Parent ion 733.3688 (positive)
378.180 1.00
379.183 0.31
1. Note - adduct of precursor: [2M+Na]+
2. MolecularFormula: C20H25N3O3
3. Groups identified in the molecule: amide, benzene ring, morpholine, pyrazole
4. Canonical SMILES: Cc1cc(C)n(Cc2cccc(C(=O)N3CCOCC34CCOC4)c2)n1
5. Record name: 6-{3-[(3,5-dimethyl-1H-pyrazol-1-yl)methyl]benzoyl}-2,9-dioxa-6-azaspiro[4.5]decane
6. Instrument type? Bruker timsTOF Pro 2
7. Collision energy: 40 eV
8. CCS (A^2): 260.9
